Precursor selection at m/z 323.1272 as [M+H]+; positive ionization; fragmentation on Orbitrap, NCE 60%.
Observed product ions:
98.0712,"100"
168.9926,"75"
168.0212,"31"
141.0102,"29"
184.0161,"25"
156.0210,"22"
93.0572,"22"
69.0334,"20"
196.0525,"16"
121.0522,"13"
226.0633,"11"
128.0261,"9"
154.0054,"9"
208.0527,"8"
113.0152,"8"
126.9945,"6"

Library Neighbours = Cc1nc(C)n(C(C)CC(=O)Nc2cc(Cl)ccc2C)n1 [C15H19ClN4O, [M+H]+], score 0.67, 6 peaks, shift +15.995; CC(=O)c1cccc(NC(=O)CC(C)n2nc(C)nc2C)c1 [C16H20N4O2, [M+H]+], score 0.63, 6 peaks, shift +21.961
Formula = C15H19ClN4O2
Precursor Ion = C15H20ClN4O2+
Fragments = 168.9926 C7H4ClNO2+, 168.0212 C8H7ClNO+, 98.0712 C4H8N3+
Rdbe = 8
Smiles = COc1ccc(Cl)cc1NC(=O)C(C)Cn1nc(C)nc1C
